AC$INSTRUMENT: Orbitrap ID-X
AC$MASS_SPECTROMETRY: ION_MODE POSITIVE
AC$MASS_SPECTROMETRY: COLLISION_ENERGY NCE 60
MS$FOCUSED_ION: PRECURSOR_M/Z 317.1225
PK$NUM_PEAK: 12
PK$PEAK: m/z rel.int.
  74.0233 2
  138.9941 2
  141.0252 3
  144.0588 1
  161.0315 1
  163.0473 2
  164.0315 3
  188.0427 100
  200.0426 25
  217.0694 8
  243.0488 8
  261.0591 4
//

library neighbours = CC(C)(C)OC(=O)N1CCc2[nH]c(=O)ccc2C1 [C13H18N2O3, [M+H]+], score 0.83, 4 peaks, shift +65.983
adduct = [M+H]+
formula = C13H15F3N4O2
fragments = 261.0591 C9H8F3N4O2+; 243.0488 C9H6F3N4O+; 217.0694 C8H8F3N4+; 200.0426 C8H5F3N3+; 188.0427 C7H5F3N3+
groups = carbamate; pyridine; trifluoromethyl
smiles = CC(C)(C)OC(=O)NCc1nnc2cc(C(F)(F)F)ccn12
